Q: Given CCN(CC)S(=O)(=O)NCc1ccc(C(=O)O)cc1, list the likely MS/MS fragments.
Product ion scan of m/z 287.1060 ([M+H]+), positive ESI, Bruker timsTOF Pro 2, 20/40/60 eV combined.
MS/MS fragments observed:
idx,MZ,I,label
1,135.0449,100.0,C8H7O2+
2,107.0498,50.4,C7H7O+
3,77.0395,9.3,C6H5+
4,287.1066,5.3,C12H19N2O4S+
5,134.0611,4.8,C8H8NO+
Collision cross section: 157.8
